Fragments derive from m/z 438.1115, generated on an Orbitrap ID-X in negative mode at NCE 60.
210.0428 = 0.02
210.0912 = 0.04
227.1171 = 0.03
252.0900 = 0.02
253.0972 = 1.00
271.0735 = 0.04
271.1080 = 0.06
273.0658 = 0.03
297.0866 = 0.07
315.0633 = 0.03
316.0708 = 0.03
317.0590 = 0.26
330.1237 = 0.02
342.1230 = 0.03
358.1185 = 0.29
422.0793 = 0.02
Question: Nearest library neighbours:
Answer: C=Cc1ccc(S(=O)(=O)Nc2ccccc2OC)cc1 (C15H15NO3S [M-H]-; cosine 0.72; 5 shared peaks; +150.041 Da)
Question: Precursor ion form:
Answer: [M-H]-
Question: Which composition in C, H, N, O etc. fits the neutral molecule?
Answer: C22H21N3O5S
Question: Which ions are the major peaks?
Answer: 317.0590 C15H13N2O4S-, 253.0972 C15H13N2O2-
Question: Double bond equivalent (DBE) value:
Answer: 14
Question: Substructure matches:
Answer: lactam, methoxy, aniline nitrogen, sulfonamide, benzene ring, pyridine
Question: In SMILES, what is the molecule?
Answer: CCCN1C(=O)c2cc(S(=O)(=O)Nc3ccccc3OC)ccc2Oc2cccnc21
